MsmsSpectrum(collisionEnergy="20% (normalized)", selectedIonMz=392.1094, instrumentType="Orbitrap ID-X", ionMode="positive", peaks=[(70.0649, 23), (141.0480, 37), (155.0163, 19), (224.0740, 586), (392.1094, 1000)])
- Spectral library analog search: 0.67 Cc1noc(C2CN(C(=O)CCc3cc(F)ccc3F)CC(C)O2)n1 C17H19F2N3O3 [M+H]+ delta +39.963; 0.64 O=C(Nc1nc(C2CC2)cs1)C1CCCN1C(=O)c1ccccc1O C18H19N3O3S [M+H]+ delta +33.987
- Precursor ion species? [M+H]+
- what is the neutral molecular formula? C18H21N3O3S2
- Which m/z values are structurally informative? 70.0649 = pyrrolinium (proline/pyrrolidine immonium)
- Proposed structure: Cc1ccc(S(=O)(=O)N2CCCC2C(=O)Nc2nc3c(s2)CCC3)cc1
